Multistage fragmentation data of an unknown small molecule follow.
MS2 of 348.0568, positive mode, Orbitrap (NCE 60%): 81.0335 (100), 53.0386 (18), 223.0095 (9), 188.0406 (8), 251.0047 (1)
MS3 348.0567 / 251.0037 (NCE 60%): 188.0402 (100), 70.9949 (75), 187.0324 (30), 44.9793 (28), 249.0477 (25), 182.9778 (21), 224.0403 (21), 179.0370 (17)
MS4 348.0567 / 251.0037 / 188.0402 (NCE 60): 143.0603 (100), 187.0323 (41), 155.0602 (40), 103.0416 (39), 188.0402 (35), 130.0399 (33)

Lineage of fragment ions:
C16H15ClN3O2S+, minus C5H7NO gives C11H8ClN2OS+, minus CClO gives C10H8N2S+
Question: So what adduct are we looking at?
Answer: [M+H]+
Question: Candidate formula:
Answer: C16H14ClN3O2S
Question: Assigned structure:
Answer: O=C(Cc1csc(Nc2cccc(Cl)c2)n1)NCc1ccco1
